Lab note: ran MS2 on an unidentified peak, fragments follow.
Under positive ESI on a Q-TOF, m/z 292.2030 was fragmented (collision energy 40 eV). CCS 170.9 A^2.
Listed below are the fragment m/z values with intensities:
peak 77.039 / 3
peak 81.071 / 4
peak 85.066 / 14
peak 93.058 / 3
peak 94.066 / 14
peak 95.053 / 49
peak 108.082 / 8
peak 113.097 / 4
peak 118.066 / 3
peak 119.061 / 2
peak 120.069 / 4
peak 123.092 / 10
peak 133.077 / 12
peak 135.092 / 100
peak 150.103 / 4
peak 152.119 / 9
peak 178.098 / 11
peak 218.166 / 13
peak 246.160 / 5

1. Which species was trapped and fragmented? [M+H]+
2. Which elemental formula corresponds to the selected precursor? C16H26N3O2+
3. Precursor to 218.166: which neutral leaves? C3H6O2
4. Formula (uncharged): C16H25N3O2
5. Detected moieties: amide; pyrrolidine; pyrazole
6. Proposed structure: CCOC1(C(=O)N2CCC(c3cnn(C)c3)C2)CCCC1
